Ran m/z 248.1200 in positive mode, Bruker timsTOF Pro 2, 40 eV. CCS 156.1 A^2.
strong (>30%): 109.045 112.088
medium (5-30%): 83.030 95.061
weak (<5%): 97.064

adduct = [M+H]+
candidate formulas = C5H16ClF2N7 (+1.4 ppm), C13H14FN3O (+2.6 ppm), C7H16F3N3O3 (-6.7 ppm), C8H17N5O2S (+9.8 ppm); 12 CHNOPSFCl formulas within 10 ppm
formula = C13H14FN3O
diagnostic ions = 109.045 = fluorobenzyl
groups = amide; benzene ring; pyrazole; aryl fluoride
smiles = Cc1n[nH]c(NC(=O)Cc2cccc(F)c2)c1C
